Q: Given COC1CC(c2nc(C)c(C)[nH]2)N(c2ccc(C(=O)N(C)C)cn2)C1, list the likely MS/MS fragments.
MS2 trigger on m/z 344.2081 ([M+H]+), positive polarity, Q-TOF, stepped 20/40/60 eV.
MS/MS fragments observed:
|MZ|Rel. Int. (%)|
|---:|---:|
|97.076|16|
|147.092|100|
|173.071|22|
|190.098|13|
|216.114|31|
|248.140|45|
|312.182|13|
|344.208|35|
CCS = 190.5
